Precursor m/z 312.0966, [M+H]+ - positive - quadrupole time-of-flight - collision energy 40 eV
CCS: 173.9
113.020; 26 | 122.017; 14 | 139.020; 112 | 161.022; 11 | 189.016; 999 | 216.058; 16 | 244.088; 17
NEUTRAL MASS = 311.0882
CANDIDATE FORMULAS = C14H12F3N3O2 (+3.7 ppm), C9H10F5N7 (-7.9 ppm), C7H9F4N9O (+8.7 ppm); 50 CHNOPSFCl formulas within 10 ppm
FORMULA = C14H12F3N3O2
SMILES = c1(C(=O)N2CCCc3n[nH]cc32)cc(OC(F)F)ccc1F
NAME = 4-[5-(difluoromethoxy)-2-fluorobenzoyl]-2H,4H,5H,6H,7H-pyrazolo[4,3-b]pyridine
